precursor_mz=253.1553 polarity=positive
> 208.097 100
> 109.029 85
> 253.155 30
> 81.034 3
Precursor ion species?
[M+H]+
Neutral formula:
C13H20N2O3
MS2 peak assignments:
208.097 C11H14NO3+; 109.029 C6H5O2+
Loss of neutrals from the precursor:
C2H7N (dimethylamine or ethylamine) to 208.097
Molecular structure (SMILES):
Cc1ccoc1C(=O)N1CC(O)CC1CN(C)C
Chemical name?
(3R,5R)-5-[(dimethylamino)methyl]-1-(3-methylfuran-2-carbonyl)pyrrolidin-3-ol
Which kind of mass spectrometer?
Bruker timsTOF Pro 2
Which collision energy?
stepped 20/40/60 eV
Collision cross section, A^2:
158.3
